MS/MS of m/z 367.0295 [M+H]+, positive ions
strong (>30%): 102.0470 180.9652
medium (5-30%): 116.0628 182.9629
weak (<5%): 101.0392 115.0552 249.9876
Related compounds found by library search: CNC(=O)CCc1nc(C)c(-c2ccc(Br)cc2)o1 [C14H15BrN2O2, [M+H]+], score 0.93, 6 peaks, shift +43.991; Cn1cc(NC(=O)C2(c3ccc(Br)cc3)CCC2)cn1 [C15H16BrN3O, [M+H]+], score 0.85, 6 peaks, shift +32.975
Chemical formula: C15H15BrN2O4
Structural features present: carboxylic acid, amide, benzene ring, aryl bromide
Molecular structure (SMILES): Cc1nc(CCC(=O)NCC(=O)O)oc1-c1ccc(Br)cc1
Instrument: Bruker timsTOF Pro 2
CE: 60 eV
Collision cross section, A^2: 182.5
